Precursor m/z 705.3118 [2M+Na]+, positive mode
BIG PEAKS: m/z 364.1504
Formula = C18H22F3NO2
Instrument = Bruker timsTOF Pro 2
Collision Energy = 40 eV
Ccs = 255.7
